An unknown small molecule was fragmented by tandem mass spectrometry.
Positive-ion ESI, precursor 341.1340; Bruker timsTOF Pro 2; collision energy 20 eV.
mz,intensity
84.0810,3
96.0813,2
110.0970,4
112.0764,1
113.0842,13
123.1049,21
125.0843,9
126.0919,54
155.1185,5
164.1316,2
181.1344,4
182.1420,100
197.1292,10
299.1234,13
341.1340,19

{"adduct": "[M+H]+", "formula": "C16H21FN2O3S", "groups": "amide; sulfonamide; benzene ring; pyrrolidine; aryl fluoride", "name": "N-cyclopropyl-N-{[1-(2-fluorobenzenesulfonyl)pyrrolidin-2-yl]methyl}acetamide", "smiles": "c1ccc(S(=O)(=O)N2CCCC2CN(C(C)=O)C2CC2)c(F)c1"}
